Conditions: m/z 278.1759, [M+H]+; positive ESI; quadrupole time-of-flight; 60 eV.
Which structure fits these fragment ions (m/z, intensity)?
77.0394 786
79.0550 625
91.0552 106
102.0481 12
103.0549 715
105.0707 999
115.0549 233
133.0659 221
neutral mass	277.1678
precursor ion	C16H24NO3+
diagnostic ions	91.0552 = benzyl/tropylium, 77.0394 = phenyl
formula	C16H23NO3
rdbe	6
groups	amide; alcohol; benzene ring
name	2-ethyl-N-[3-hydroxy-2-(oxolan-3-yl)propyl]benzamide
smiles	CCc1ccccc1C(=O)NCC(CO)C1CCOC1
